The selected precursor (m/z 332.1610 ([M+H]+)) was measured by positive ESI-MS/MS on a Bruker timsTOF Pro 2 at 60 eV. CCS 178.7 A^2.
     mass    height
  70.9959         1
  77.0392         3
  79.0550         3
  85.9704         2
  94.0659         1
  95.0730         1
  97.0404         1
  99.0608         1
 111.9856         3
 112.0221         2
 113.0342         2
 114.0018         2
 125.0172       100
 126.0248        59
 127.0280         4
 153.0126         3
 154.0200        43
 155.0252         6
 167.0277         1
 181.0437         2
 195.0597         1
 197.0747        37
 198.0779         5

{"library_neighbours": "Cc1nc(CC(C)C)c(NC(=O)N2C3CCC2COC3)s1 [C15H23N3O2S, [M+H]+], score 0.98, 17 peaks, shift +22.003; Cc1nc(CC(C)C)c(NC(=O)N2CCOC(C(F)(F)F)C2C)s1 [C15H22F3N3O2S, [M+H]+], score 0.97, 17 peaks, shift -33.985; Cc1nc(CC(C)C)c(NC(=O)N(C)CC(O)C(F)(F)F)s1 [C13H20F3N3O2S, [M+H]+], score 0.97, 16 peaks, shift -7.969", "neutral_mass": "331.1530", "candidate_formulas": "C12H24F3N3O2S (-1.2 ppm), C15H23F2N3OS (+2.2 ppm), C14H28ClF2NOS (-3.3 ppm), C14H25N3O4S (-8.6 ppm); 43 CHNOPSFCl formulas within 10 ppm", "formula": "C15H23F2N3OS", "smiles": "Cc1nc(CC(C)C)c(NC(=O)N2CCCC(F)(F)CC2)s1", "name": "4,4-difluoro-N-[2-methyl-4-(2-methylpropyl)-1,3-thiazol-5-yl]azepane-1-carboxamide"}
